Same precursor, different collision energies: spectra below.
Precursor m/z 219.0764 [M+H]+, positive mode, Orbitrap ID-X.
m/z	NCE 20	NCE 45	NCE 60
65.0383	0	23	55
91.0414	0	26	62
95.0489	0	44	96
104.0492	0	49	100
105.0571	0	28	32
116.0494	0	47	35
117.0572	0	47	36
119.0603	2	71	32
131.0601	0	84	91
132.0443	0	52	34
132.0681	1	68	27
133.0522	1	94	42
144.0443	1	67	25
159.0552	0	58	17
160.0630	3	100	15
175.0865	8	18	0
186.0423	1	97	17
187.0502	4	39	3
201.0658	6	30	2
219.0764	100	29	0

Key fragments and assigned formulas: 201.0658 C11H9N2O2+; 187.0502 C10H7N2O2+; 186.0423 C10H6N2O2+; 175.0865 C10H11N2O+; 160.0630 C9H8N2O+; 159.0552 C9H7N2O+; 144.0443 C9H6NO+; 132.0681 C8H8N2+
Proposed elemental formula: C11H10N2O3
Can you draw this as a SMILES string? COc1c(C(=O)O)cnn1-c1ccccc1
